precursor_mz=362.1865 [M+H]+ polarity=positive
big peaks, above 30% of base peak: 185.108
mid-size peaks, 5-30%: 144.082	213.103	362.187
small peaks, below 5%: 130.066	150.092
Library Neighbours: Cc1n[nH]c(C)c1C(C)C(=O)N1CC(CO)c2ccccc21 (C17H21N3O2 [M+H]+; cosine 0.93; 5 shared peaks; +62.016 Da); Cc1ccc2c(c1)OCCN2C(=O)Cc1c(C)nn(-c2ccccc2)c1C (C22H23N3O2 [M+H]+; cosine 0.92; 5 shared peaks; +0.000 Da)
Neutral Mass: 361.1790
Formula: C22H23N3O2
Fragments: 213.103 C13H13N2O+, 185.108 C12H13N2+, 144.082 C10H10N+, 130.066 C9H8N+
Smiles: Cc1nn(-c2ccccc2)c(C)c1CC(=O)N1c2ccccc2OCC1C
Name: 2-(3,5-dimethyl-1-phenyl-1H-pyrazol-4-yl)-1-(3-methyl-3,4-dihydro-2H-1,4-benzoxazin-4-yl)ethan-1-one
Instrument: Bruker timsTOF Pro 2
Collision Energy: 40 eV
Ccs: 191.1
